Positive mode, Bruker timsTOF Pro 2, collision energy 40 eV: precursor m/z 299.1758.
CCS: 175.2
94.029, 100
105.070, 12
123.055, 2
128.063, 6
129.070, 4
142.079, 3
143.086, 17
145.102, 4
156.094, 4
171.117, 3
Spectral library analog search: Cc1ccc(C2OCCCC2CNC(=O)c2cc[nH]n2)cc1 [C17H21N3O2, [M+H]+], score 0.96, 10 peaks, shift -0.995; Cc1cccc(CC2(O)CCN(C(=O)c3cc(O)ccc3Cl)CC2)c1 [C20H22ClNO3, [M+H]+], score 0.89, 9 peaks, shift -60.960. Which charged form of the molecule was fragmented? [M+H]+. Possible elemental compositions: C9H24FN6O2P (+1.0 ppm), C18H22N2O2 (+1.3 ppm), C8H20F2N8O2 (+2.7 ppm), C16H27O3P (-4.2 ppm), C14H28ClFO3 (-8.6 ppm); 25 CHNOPSFCl formulas within 10 ppm. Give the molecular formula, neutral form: C18H22N2O2. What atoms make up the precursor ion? C18H23N2O2+. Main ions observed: 156.094 C12H12+; 145.102 C11H13+; 143.086 C11H11+; 129.070 C10H9+; 128.063 C10H8+; 105.070 C8H9+; 94.029 C5H4NO+. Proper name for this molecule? N-{[2-(4-methylphenyl)oxan-3-yl]methyl}-1H-pyrrole-2-carboxamide. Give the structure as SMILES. Cc1ccc(C2OCCCC2CNC(=O)c2ccc[nH]2)cc1.
